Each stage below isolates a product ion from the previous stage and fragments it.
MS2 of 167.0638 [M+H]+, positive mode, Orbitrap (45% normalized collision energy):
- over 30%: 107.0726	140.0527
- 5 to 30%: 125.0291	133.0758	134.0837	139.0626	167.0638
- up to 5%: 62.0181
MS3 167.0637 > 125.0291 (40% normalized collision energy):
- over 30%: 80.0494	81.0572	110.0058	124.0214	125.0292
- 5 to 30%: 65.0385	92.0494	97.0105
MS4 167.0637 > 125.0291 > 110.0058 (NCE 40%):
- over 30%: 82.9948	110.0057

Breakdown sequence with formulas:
C8H11N2S+ -(C2H4N)-> C6H7NS+ -(CH3)-> C5H4NS+
Q: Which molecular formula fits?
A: C8H10N2S
Q: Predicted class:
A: Organoheterocyclic compounds / Pyridines and derivatives
Q: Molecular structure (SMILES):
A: C(=N)(S)c1ccnc(CC)c1
Q: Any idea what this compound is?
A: ethionamide
